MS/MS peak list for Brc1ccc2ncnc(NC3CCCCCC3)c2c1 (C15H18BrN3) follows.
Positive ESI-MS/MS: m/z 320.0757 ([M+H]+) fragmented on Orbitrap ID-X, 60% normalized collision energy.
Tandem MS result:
mz: [55.0538, 145.0629, 206.9550, 223.9816]
int: [9, 4, 19, 100]
annotation: ["C4H7+", "C8H7N3+", "C8H4BrN2+", "C8H7BrN3+"]
